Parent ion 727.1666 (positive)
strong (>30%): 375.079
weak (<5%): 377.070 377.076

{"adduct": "[2M+Na]+", "formula": "C16H17FN2O4S", "rdbe": "9", "instrument": "Bruker timsTOF Pro 2", "collision_energy": "stepped 20/40/60 eV", "ccs": "266.2"}
